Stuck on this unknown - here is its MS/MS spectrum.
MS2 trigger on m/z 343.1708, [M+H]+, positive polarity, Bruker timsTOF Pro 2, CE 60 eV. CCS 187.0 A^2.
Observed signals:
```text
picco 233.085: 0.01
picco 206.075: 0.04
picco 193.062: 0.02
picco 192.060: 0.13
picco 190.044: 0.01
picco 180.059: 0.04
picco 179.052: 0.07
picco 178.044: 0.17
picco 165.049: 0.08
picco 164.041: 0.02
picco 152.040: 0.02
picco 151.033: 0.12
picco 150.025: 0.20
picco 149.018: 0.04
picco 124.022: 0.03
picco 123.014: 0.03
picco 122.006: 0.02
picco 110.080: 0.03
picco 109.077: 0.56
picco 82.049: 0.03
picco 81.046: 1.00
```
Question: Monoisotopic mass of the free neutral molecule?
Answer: 342.1627
Question: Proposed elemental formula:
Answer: C17H22N6S
Question: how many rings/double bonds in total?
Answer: 10
Question: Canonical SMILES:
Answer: CCn1cc(CN2CCN(c3ncnc4sc(C)cc34)CC2)cn1
